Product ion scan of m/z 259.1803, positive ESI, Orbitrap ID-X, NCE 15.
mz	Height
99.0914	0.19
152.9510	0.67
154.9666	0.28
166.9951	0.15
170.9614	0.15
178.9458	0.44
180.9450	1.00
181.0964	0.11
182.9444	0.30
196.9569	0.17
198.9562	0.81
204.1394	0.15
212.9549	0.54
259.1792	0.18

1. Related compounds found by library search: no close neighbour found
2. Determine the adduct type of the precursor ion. [M+H-H2O]+
3. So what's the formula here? C16H24N2O2
